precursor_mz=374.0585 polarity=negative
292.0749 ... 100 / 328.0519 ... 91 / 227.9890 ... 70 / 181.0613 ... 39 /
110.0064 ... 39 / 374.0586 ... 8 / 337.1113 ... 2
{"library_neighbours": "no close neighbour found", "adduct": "[M+HCOO]-", "candidate_formulas": "C13H16ClN3O3S (+0.6 ppm), C9H17FN3O5PS (-2.3 ppm), C8H10F3N5O6 (+6.0 ppm); 82 CHNOPSFCl formulas within 10 ppm", "formula": "C13H16ClN3O3S", "fragments": "328.0519 C13H15ClN3O3S-, 292.0749 C13H14N3O3S-, 181.0613 C8H9N2O3-, 110.0064 C5H4NS-", "name": "3-[(5-chlorothiophen-2-yl)methyl]-1-[3-(2,5-dioxopyrrolidin-1-yl)propyl]urea", "smiles": "O=C(NCCCN1C(=O)CCC1=O)NCc1ccc(Cl)s1", "instrument": "Bruker timsTOF Pro 2", "collision_energy": "20 eV", "ccs": "182.5"}
